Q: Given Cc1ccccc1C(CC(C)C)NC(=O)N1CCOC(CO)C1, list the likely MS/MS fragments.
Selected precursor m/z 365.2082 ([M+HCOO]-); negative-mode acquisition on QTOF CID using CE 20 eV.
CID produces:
98.0599 234
319.2019 999
320.2099 280
Collision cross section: 190.0
